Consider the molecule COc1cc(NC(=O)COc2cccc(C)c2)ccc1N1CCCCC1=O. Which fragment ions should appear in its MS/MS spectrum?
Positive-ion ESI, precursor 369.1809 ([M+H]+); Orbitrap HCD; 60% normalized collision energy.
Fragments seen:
#Mass  Rel. Int. [%]  label
163.063  100  C9H9NO2+
261.123  89  C14H17N2O3+
247.108  88  C13H15N2O3+
203.081  77  C11H11N2O2+
217.097  67  C12H13N2O2+
233.128  57  C13H17N2O2+
135.068  56  C8H9NO+
121.065  49  C8H9O+
219.113  42  C12H15N2O2+
185.071  40  C11H9N2O+
91.054  38  C7H7+
175.087  34  C10H11N2O+
